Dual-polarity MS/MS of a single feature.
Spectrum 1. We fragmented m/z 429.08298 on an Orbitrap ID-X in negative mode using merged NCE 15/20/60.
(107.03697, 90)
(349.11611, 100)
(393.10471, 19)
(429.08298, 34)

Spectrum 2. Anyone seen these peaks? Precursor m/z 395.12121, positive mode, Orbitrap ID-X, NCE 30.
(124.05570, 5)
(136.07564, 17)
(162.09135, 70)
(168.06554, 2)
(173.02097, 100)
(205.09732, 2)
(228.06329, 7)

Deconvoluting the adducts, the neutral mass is 394.1136 from 429.08298 as [M+Cl]-; 394.1139 from 395.12121 as [M+H]+.
formula: C19H17F3N2O4
fragments: from the [M+H]+ precursor, 228.06329 C11H9F3NO+; 173.02097 C8H4F3O+; 162.09135 C10H12NO+; 136.07564 C8H10NO+
smiles: COc1ccc(N2CC(CNC(=O)c3cccc(C(F)(F)F)c3)OC2=O)cc1
